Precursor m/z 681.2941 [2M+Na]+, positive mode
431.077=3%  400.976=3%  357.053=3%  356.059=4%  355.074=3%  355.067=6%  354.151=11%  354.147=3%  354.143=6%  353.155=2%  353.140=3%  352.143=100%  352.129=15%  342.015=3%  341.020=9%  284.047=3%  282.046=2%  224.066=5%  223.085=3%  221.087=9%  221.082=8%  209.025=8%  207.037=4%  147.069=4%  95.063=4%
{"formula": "C13H23N5O3S", "smiles": "CCc1nn(C)cc1NC(=O)N1CCN(S(=O)(=O)CC)CC1", "name": "4-(ethanesulfonyl)-N-(3-ethyl-1-methyl-1H-pyrazol-4-yl)piperazine-1-carboxamide", "instrument": "Bruker timsTOF Pro 2", "collision_energy": "40 eV", "ccs": "239.5"}
